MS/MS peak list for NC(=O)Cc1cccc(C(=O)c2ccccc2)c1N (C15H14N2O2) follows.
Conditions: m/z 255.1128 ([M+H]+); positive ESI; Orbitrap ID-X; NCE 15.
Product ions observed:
strong (>30%): 238.0860 [C15H12NO2+]
medium (5-30%): 210.0912 [C14H12NO+] 255.1125 [C15H15N2O2+]
weak (<5%): 105.0334 [C7H5O+]
